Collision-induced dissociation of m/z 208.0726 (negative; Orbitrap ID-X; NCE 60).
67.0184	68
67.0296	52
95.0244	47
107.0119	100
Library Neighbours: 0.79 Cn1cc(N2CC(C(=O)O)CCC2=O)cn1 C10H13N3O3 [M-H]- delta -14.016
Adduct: [M-H]-
Neutral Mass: 209.0800
Formula: C9H11N3O3
Precursor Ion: C9H10N3O3-
Smiles: Cn1cc(N2CC(C(=O)O)CC2=O)cn1
